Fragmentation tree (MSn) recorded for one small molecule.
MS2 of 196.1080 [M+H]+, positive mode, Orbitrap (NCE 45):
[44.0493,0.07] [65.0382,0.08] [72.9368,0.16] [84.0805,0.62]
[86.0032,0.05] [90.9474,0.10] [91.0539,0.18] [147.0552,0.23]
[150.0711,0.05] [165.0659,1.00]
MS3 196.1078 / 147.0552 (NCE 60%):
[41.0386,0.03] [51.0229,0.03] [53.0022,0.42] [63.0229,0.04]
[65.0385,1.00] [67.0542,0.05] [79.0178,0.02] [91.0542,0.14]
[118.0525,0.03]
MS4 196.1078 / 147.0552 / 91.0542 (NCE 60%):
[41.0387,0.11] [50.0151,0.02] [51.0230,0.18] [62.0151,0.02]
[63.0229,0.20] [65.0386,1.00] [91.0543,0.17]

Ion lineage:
C9H14N3O2+, minus CH7NO gives C8H7N2O+, minus CN2O gives C7H7+
Identify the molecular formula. C9H13N3O2. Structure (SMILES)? CN1CCCC1c1cc(C(=O)O)n[nH]1.
